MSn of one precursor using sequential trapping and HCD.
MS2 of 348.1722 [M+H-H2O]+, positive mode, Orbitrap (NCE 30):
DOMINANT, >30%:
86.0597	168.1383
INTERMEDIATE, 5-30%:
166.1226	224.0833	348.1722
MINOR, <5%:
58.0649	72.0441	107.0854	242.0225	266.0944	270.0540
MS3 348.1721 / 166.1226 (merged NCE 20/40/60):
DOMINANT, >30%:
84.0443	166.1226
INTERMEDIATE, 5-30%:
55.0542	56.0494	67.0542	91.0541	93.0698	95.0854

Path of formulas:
C18H23FN3O3+, minus C8H7FN2O2 gives C10H16NO+
Formula: C18H24FN3O4
Resolved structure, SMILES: NC(=O)c1cc(NC(=O)N2CCOCC2C2CCCCC2O)ccc1F
